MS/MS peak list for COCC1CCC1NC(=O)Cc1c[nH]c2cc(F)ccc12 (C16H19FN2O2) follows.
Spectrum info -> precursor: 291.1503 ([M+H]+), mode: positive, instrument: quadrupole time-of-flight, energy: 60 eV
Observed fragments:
- HIGH [over 30%]: 148.0563
- MID [5 to 30%]: 146.0409	128.0503	101.0395
- LOW [up to 5%]: 121.0457	95.0303	75.0242
CCS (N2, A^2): 166.5
